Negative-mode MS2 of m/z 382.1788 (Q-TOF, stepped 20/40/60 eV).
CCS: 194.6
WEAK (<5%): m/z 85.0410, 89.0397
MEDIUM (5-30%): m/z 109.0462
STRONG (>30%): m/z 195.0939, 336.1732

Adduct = [M+HCOO]-
Candidate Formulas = C17H24FN3O3 (+1.3 ppm), C17H27N3O2S (-5.3 ppm), C17H24F5N (-6.8 ppm); 28 CHNOPSFCl formulas within 10 ppm
Formula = C17H24FN3O3
Smiles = Cc1ccc(C(=O)NCCNC(=O)NC(C)C2CCCO2)cc1F
